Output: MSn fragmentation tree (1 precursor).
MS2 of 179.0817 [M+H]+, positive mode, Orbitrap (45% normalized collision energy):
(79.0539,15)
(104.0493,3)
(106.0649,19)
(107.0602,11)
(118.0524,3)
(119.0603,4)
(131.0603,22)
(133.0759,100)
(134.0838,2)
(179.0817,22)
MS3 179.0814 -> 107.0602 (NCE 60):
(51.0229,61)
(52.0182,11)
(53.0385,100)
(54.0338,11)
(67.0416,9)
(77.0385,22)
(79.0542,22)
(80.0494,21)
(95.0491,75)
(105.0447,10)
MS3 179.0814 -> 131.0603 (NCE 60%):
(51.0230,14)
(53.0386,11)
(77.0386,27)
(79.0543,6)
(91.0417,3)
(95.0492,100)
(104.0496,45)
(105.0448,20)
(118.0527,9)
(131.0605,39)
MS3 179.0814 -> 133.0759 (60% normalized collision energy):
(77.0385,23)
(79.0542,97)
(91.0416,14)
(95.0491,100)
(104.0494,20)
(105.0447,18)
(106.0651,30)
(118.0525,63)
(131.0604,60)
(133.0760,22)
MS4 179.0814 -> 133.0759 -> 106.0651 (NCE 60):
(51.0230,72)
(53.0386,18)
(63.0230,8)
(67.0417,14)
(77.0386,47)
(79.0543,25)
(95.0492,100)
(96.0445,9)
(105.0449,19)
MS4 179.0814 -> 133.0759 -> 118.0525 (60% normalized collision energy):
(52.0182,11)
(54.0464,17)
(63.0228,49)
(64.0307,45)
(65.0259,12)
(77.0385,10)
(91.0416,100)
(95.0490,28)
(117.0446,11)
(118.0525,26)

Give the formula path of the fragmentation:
C9H11N2O2+ -(C3H4O2)-> C6H7N2+
C9H11N2O2+ -(CH4O2)-> C8H7N2+
C9H11N2O2+ -(CH2O2)-> C8H9N2+ -(CHN)-> C7H8N+
C9H11N2O2+ -(CH2O2)-> C8H9N2+ -(CH3)-> C7H6N2+
Question: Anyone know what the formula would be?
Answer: C9H10N2O2
Question: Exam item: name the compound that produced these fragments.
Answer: 5,6,7,8-tetrahydroquinazoline-6-carboxylic acid
Question: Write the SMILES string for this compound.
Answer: O=C(O)C1CCc2ncncc2C1
